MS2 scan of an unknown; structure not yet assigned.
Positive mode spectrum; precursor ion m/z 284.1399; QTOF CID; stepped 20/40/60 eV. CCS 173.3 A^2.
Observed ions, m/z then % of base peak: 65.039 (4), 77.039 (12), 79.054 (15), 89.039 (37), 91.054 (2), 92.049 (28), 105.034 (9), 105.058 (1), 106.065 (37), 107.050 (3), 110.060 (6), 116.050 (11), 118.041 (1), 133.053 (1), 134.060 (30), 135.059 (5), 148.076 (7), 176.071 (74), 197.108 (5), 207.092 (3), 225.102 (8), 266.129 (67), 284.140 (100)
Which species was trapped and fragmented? [M+H]+
Based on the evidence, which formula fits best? C16H17N3O2
Which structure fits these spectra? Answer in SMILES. CC(=O)NCc1ccc(C(=O)Nc2ccc(C)cn2)cc1
